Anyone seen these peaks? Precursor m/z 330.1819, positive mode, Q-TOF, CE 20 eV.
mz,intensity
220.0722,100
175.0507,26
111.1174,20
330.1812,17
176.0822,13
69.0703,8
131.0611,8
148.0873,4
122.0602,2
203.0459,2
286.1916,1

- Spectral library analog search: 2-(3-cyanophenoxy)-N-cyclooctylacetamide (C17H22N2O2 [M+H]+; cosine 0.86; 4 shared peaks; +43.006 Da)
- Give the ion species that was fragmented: [M+H]+
- Suggest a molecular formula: C18H23N3O3
- Assign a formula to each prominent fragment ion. 220.0722 C10H10N3O3+; 175.0507 C9H7N2O2+; 111.1174 C8H15+
- What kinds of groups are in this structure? amide, benzene ring
- Inferred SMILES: O(CC(=O)NC1CCCC(C)C1C)c1nnc(-c2ccccc2)o1
- Identity: N-(2,3-dimethylcyclohexyl)-2-[(5-phenyl-1,3,4-oxadiazol-2-yl)oxy]acetamide
